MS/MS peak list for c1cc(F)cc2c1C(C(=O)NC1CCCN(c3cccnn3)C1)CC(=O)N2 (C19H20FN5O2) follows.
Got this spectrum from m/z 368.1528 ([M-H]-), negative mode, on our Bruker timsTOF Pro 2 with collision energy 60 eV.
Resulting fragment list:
Product m/z;Abundance
164.052;100
162.037;88
134.041;56
146.042;36
149.027;27
136.056;19
142.031;14
126.033;9
Ion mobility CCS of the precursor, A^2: 179.5
